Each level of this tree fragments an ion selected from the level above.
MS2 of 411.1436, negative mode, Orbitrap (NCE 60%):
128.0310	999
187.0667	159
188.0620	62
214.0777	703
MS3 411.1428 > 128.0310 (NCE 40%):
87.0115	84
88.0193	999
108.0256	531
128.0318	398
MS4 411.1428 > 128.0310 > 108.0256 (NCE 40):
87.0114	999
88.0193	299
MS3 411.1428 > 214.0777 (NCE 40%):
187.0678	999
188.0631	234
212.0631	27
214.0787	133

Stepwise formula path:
C22H18F3N4O- -(C16H14FN3O)-> C6H4F2N- -(FH)-> C6H3FN-
C22H18F3N4O- -(C10H9F2NO)-> C12H9FN3-
1. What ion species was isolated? [M-H]-
2. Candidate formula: C22H19F3N4O
3. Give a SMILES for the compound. O=C(Nc1cc(F)cc(F)c1)C1CCCN(c2ccnc(-c3ccc(F)cc3)n2)C1
